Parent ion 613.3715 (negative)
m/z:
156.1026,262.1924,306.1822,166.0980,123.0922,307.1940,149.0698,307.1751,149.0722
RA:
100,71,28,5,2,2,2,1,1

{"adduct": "[2M-H]-", "neutral_mass": "307.1896", "formula": "C16H25N3O3", "fragments": "306.1822 C16H24N3O3-, 262.1924 C15H24N3O-, 166.0980 C8H12N3O-, 156.1026 C8H14NO2-", "smiles": "Cc1nn(C)cc1CCC(=O)NC1(C(=O)O)CCC(C)CC1", "instrument": "Bruker timsTOF Pro 2", "collision_energy": "60 eV", "ccs": "246.5"}
